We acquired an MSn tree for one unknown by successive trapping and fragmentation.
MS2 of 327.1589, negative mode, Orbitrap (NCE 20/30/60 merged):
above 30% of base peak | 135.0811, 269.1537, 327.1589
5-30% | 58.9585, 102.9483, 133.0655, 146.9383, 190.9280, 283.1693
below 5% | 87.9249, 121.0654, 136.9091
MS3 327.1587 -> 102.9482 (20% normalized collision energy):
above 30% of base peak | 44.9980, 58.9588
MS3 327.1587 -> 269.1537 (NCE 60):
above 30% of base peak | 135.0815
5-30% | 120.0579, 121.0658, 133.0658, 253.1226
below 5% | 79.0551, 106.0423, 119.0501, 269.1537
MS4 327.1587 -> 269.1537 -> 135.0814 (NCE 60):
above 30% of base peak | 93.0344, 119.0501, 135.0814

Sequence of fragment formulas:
C20H23O4- -(C2H2O2)-> C18H21O2- -(C9H10O)-> C9H11O-
Precursor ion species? [M-H]-. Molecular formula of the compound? C20H24O4. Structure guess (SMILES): Cc1cc(OCC(=O)O)cc(C)c1Cc1ccc(O)c(C(C)C)c1. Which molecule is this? Sobetirome.
